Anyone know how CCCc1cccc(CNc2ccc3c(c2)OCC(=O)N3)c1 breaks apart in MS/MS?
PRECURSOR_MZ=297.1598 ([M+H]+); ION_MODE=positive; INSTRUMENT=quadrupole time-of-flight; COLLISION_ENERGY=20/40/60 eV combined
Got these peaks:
high (over 30%): 133.1018 [C10H13+]
mid (5 to 30%): 91.0548 [C7H7+] / 105.0703 [C8H9+]
low (up to 5%): 77.0392 [C6H5+] / 79.0548 [C6H7+] / 103.0547 [C8H7+] / 104.0622 [C8H8+] / 164.0585 [C8H8N2O2+]
Collision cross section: 180.4
